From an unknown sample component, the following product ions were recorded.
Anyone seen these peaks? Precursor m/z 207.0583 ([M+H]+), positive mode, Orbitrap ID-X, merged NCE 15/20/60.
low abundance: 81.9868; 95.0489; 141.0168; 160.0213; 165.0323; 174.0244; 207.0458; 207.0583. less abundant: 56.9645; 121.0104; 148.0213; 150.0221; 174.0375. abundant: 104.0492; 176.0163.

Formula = C10H10N2OS
Smiles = CNC(=O)c1sccc1-n1cccc1
